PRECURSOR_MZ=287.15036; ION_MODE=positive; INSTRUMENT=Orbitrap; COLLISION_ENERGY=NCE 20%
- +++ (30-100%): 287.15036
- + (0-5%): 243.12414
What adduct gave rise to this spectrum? [M+H]+
Formulas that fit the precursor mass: C15H18N4O2 (+0.4 ppm), C11H23FO7 (+1.1 ppm), C10H21F3N4S (-2.9 ppm); 11 CHNOPSFCl formulas within 5 ppm
Provide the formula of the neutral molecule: C15H18N4O2
Structure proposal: CC1(c2nc(-c3ccnc(N4CCOCC4)c3)no2)CC1
